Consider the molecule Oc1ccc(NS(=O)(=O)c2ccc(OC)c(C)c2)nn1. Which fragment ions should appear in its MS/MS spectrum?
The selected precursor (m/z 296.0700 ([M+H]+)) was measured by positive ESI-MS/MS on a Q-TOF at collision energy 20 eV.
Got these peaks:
strong (>30%): 185.028 [C8H9O3S+] 296.071 [C12H14N3O4S+]
medium (5-30%): 121.065 [C8H9O+] 137.061 149.072 173.998 [C4H4N3O3S+] 187.024 230.093
weak (<5%): 91.055 [C7H7+] 278.059 [C12H12N3O3S+]
Ion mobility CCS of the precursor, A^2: 167.1
